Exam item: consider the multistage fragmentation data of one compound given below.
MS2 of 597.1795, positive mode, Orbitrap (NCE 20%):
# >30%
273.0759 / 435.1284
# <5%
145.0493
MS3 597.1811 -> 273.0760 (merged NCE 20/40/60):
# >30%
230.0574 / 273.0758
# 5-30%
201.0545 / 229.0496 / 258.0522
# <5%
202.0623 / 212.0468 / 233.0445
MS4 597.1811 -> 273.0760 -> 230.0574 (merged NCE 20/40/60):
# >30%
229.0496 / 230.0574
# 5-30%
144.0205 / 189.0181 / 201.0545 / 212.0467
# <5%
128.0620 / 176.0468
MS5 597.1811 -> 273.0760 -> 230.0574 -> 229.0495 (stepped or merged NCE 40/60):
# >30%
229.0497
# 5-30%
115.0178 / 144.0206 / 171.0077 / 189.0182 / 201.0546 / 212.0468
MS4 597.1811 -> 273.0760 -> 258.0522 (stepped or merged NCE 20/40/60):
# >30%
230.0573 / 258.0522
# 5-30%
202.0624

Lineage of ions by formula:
C27H33O15+ -(C12H20O10)-> C15H13O5+ -(C2H3O)-> C13H10O4+ -(H)-> C13H9O4+
C27H33O15+ -(C12H20O10)-> C15H13O5+ -(CH3)-> C14H10O5+
{"adduct": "[M+H]+", "formula": "C27H32O15", "class": "Naphthopyrans", "np_class": "Polyketides; Xanthones", "smiles": "COc1cc(OC2OC(COC3OC(CO)C(O)C(O)C3O)C(O)C(O)C2O)c2c(c1)cc(O)c1c(=O)cc(C)oc12", "name": "Isorubrofusarin-6-O-|A-gentiobioside"}
